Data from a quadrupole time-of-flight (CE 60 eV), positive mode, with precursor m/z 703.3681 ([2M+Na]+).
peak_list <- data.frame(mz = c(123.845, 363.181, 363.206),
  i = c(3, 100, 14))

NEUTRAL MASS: 340.1899
FORMULA: C19H24N4O2
